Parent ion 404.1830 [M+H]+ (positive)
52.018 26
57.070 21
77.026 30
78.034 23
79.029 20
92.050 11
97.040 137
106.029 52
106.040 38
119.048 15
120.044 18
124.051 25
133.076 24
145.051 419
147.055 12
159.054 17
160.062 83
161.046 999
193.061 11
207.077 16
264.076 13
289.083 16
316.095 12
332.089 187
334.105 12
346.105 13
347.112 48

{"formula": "C21H21N7O2", "fragments": "347.112 C17H13N7O2+; 332.089 C16H10N7O2+; 160.062 C7H6N5+", "smiles": "CCc1cc(-c2nc(-c3cnc4cnccn34)no2)c2c(CC(C)(C)C)noc2n1", "instrument": "Orbitrap ID-X", "collision_energy": "NCE 60"}
